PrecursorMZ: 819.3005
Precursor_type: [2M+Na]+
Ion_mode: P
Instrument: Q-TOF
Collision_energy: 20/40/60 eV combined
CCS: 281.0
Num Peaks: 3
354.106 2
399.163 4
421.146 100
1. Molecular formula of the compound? C21H20F2N4O2
